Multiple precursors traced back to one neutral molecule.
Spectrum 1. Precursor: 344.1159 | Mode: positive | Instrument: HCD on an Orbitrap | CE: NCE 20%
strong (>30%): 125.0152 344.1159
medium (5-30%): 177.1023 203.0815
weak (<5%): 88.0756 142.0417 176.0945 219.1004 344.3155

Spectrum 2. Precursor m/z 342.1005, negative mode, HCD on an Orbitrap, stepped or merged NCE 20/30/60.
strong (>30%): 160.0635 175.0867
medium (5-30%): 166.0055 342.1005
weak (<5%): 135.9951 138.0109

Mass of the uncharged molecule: 343.1086 from 344.1159 as [M+H]+, 343.1078 from 342.1005 as [M-H]-.
1. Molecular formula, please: C18H18ClN3O2
2. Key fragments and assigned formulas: from the [M+H]+ precursor, 219.1004 C11H13N3O2+, 203.0815 C11H11N2O2+, 177.1023 C10H13N2O+, 125.0152 C7H6Cl+
3. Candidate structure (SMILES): CN1C(=O)CCc2cc(NC(=O)NCc3ccc(Cl)cc3)ccc21
